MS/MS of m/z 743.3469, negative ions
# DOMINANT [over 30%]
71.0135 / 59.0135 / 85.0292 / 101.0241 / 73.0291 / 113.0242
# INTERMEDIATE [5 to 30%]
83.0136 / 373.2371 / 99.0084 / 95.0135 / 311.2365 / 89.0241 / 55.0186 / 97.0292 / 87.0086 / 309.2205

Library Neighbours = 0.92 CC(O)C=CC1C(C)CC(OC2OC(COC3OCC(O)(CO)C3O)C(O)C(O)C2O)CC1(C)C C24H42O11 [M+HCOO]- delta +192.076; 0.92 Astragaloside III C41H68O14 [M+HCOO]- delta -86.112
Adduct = [M+HCOO]-
Neutral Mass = 698.3514
Formula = C35H54O14
Precursor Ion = C36H55O16-
Fragments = 85.0292 C4H5O2-, 71.0135 C3H3O2-, 59.0135 C2H3O2-
Rdbe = 9
Class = Lipids and lipid-like molecules > Steroids and steroid derivatives > Steroidal glycosides
Smiles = C1CC2(C)C(CCC3C2CCC2(C)C(=C4COC(=O)C4)CCC32O)CC1OC1OC(CO)C(O)C(OC2OC(CO)C(O)C(O)C2O)C1O
Instrument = Orbitrap ID-X
Collision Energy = NCE 60
